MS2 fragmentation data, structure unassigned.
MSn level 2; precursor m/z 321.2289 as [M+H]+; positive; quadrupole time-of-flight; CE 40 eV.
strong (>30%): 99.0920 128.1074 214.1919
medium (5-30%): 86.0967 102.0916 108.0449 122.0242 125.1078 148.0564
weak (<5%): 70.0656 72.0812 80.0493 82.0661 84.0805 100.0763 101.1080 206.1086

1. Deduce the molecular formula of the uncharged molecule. C17H28N4O2
2. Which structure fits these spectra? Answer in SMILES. CCN1CCOC(CN2CCN(C(=O)c3[nH]ccc3C)CC2)C1
